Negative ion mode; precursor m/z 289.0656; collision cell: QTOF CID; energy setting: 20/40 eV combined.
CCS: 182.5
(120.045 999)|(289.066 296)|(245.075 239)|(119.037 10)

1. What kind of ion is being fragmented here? [M-H]-
2. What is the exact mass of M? 290.0725
3. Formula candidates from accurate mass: C14H14N2O3S (+1.3 ppm), C16H15ClO3 (+6.6 ppm), C8H16F2N2O5S (-6.6 ppm), C7H19N2O6PS (+9.4 ppm); 56 CHNOPSFCl formulas within 10 ppm
4. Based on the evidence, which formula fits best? C14H14N2O3S
5. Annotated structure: C(=O)(NCc1sc(C)nc1C)c1ccc(C(=O)O)cc1
6. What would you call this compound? 4-{[(2,4-dimethyl-1,3-thiazol-5-yl)methyl]carbamoyl}benzoic acid
